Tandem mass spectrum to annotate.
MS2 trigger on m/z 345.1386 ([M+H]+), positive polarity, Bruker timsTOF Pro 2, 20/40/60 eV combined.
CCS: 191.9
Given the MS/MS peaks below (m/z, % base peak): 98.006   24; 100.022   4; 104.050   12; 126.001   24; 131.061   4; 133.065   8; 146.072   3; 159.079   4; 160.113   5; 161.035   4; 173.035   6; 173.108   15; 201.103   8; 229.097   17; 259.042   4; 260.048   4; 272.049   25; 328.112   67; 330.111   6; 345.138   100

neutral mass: 344.1307
precursor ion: C17H21N4O2S+
fragments: 328.112 C17H18N3O2S+; 272.049 C13H10N3O2S+; 98.006 C4H4NS+
formula: C17H20N4O2S
rdbe: 10
smiles: Cc1ncc(C(=O)Nc2ccc(C(N)=O)c(N3CCCCC3)c2)s1
name: N-[4-carbamoyl-3-(piperidin-1-yl)phenyl]-2-methyl-1,3-thiazole-5-carboxamide
